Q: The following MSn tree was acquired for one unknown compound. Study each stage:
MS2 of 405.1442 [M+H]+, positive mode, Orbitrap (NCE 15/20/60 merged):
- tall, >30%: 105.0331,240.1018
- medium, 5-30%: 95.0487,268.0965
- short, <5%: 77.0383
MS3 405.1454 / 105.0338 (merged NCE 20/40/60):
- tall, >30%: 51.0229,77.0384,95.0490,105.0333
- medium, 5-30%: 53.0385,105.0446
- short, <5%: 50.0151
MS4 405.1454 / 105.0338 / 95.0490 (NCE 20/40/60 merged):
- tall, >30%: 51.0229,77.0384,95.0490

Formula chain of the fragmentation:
C23H21N2O5+, minus C16H16N2O4 gives C7H5O+
Formula	C23H20N2O5
Name	bentiromide
Smiles	O=C(O)c1ccc(NC(=O)C(Cc2ccc(O)cc2)NC(=O)c2ccccc2)cc1
